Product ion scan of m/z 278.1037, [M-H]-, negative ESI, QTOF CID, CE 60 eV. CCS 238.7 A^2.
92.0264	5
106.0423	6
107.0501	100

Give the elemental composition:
C14H17NO5
Known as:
4-[2-(3-methylphenoxy)acetyl]morpholine-3-carboxylic acid
Annotation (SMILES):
Cc1cccc(OCC(=O)N2CCOCC2C(=O)O)c1
